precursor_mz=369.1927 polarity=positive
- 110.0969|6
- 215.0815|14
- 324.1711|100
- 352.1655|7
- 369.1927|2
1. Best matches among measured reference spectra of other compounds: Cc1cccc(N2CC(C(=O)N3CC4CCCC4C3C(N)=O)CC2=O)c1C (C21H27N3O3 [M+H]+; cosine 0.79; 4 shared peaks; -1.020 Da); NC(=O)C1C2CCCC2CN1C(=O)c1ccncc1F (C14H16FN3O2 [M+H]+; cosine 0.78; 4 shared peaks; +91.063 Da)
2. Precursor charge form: [M+H]+
3. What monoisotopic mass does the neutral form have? 368.1848
4. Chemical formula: C20H24N4O3
5. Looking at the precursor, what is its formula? C20H25N4O3+
6. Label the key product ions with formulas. 352.1655 C20H22N3O3+, 324.1711 C19H22N3O2+, 215.0815 C12H11N2O2+, 110.0969 C7H12N+
7. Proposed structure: CCc1ccccc1-n1cc(O)c(C(=O)N2CC3CCCC3C2C(N)=O)n1
8. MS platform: Bruker timsTOF Pro 2
9. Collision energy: 20 eV
10. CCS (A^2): 188.1
